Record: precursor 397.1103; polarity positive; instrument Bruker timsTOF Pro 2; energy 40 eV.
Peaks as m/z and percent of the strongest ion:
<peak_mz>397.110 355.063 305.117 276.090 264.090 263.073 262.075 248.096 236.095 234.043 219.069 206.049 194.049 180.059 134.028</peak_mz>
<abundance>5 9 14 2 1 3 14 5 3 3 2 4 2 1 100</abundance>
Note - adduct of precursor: [M+H]+
Monoisotopic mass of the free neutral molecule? 396.1023
Precursor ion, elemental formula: C17H22ClN4O3S+
Note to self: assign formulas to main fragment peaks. 305.117 C15H18ClN4O+, 262.075 C13H13ClN3O+, 134.028 C4H8NO2S+
Fragment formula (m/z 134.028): C4H8NO2S+
Lost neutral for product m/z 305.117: C2H4O2S
Formula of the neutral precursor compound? C17H21ClN4O3S
Count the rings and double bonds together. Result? 9
What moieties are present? amide, sulfonamide, benzene ring, pyrazole, aryl chloride
Which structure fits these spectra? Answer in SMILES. CC(C)c1c(NC(=O)CN2CCCS2(=O)=O)cnn1-c1ccc(Cl)cc1
